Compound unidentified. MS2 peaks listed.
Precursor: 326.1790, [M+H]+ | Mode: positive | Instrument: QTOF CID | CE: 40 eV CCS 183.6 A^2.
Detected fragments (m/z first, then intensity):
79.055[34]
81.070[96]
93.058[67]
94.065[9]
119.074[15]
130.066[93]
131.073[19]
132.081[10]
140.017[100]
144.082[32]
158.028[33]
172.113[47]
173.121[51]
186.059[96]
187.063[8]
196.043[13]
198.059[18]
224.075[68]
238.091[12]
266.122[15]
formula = C17H27NO3S
smiles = CCS(=O)(=O)c1ccc(NC2CCC(OC(C)C)CC2)cc1
name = 4-(ethanesulfonyl)-N-[4-(propan-2-yloxy)cyclohexyl]aniline
